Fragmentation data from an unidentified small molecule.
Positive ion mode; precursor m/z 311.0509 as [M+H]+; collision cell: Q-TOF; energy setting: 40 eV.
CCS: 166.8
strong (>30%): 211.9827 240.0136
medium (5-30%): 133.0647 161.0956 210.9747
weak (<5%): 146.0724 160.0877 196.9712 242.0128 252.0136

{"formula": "C12H15BrN4O", "smiles": "n1(CC)c(NC(=O)CNC)nc2ccc(Br)cc21"}
